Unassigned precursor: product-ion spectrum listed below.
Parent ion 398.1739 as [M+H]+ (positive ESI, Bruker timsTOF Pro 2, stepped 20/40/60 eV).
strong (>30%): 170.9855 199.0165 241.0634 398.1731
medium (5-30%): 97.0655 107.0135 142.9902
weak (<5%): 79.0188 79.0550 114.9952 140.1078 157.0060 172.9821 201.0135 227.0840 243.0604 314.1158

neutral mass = 397.1656
formula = C20H28ClNO5
rdbe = 7
groups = amide, benzene ring, morpholine, aryl chloride
name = 4-(3-chloro-5-ethoxy-4-propoxybenzoyl)-1,8-dioxa-4-azaspiro[5.5]undecane
smiles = O=C(c1cc(Cl)c(OCCC)c(OCC)c1)N1CCOC2(CCCOC2)C1
